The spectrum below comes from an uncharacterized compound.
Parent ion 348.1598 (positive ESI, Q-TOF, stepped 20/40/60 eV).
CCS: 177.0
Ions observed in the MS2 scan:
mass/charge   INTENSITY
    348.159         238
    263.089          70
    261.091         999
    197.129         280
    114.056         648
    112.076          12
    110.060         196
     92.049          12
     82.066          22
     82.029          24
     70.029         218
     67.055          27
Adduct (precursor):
[M+H]+
Q: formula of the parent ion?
C14H26N3O5S+
Give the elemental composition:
C14H25N3O5S
Key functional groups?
sulfonamide, urea, piperidine, morpholine
In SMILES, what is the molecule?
N1(S(=O)(=O)C2CCCN(C(=O)N3CCOCC3)C2)CCOCC1
